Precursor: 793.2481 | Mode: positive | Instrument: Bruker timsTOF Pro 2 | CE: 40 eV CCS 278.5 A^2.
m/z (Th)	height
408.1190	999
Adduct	[2M+Na]+
Neutral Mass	385.1290
Formula	C22H18F3NO2
